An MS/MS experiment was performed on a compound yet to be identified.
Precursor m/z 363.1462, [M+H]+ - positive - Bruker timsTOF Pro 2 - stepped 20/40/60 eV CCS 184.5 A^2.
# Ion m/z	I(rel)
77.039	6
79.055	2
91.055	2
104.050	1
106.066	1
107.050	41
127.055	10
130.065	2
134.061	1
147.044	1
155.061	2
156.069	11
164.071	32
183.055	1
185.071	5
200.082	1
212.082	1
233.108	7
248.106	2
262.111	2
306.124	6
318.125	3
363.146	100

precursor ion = C20H19N4O3+
formula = C20H18N4O3
smiles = NC(=O)COc1cccc(CNC(=O)c2cnnc(-c3ccccc3)c2)c1
